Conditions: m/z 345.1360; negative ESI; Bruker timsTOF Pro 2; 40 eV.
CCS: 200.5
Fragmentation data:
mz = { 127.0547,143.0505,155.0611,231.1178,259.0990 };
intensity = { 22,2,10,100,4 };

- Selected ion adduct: [M-H]-
- Formula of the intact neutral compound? C20H18N4O2
- Which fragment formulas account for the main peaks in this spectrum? 155.0611 C10H7N2-
- What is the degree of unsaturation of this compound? 14
- Structural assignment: CC(NC(=O)c1cnnc(-c2ccccc2)c1)(C(N)=O)c1ccccc1
